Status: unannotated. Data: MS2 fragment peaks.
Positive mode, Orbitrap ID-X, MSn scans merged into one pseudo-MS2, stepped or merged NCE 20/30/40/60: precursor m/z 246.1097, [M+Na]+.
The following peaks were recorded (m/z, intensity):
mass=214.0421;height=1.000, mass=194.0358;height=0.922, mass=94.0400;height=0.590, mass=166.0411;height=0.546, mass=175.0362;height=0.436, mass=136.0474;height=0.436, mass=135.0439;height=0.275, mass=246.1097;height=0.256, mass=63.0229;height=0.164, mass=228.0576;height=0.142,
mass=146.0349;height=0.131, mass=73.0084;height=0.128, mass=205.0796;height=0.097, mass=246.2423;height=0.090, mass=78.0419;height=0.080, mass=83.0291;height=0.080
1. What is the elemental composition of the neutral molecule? C12H17NO3
2. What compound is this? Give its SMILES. O=C(O)C1CC=CCC1C(=O)N1CCCC1
